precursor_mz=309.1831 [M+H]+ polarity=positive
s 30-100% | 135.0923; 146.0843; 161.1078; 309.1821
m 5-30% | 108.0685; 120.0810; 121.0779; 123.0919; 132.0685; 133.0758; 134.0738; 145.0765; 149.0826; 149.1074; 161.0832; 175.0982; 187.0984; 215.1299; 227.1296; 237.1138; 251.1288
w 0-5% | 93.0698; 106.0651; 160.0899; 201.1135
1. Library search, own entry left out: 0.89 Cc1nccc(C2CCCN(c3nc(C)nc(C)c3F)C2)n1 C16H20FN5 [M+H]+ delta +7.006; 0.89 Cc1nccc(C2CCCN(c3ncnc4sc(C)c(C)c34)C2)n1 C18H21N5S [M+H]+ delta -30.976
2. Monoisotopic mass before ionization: 308.1749
3. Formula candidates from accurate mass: C17H20N6 (+2.9 ppm), C11H22F2N6O2 (-4.6 ppm), C16H30ClFS (+5.7 ppm), C15H30Cl2N2 (-9.0 ppm); 24 CHNOPSFCl formulas within 10 ppm
4. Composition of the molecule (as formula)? C17H20N6
5. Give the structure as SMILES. CCc1nc(C#N)cc(N2CCCC(c3ccnc(C)n3)C2)n1
6. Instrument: Bruker timsTOF Pro 2
7. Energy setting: 40 eV
8. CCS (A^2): 173.9
